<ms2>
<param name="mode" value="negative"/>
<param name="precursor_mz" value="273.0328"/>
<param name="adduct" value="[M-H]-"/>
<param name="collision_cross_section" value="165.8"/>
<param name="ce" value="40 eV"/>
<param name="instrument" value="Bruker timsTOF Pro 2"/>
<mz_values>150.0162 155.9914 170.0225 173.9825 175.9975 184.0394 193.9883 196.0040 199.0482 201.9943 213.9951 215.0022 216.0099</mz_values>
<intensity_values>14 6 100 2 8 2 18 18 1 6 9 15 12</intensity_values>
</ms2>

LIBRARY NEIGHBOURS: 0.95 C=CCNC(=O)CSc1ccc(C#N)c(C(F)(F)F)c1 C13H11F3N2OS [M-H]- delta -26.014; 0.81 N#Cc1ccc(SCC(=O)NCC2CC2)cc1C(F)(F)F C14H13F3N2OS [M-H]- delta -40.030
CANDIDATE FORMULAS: C15H11ClO3 (+1.5 ppm), C11H9F3N2OS (+4.8 ppm), C8H16ClFN2OS2 (+8.8 ppm); 45 CHNOPSFCl formulas within 10 ppm
FORMULA: C11H9F3N2OS
FRAGMENTS: 196.0040 C9H4F2NS-; 193.9883 C9H2F2NS-; 170.0225 C8H3F3N-
SMILES: CNC(=O)CSc1ccc(C#N)c(C(F)(F)F)c1
NAME: 2-{[4-cyano-3-(trifluoromethyl)phenyl]sulfanyl}-N-methylacetamide
